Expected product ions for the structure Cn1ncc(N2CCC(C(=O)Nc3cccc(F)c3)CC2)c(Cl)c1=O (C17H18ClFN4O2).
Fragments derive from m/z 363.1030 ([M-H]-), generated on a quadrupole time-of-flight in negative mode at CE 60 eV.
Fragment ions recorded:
- 158.0127 | 100;
- 122.0353 | 7;
- 110.0415 | 72;
- 107.0118 | 15;
- 100.9904 | 4;
- 90.0348 | 18;
- 73.9801 | 3
Ion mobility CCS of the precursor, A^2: 188.5
